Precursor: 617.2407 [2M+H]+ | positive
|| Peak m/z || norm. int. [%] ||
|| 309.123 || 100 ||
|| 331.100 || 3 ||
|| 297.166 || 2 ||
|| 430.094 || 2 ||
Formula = C18H16N2O3
Fragments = 309.123 C18H17N2O3+
Rdbe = 12
Instrument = Bruker timsTOF Pro 2
Collision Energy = 20 eV
Ccs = 240.9
